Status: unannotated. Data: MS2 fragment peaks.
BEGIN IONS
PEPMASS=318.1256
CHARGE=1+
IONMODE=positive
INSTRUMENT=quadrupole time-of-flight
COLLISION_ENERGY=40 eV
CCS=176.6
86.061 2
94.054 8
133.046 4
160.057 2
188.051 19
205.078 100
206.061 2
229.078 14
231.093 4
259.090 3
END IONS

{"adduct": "[M+H]+", "formula": "C16H16FN3O3", "smiles": "CC(=O)NC(C)C(=O)Nc1ccc(Oc2ccc(F)cc2)cn1"}
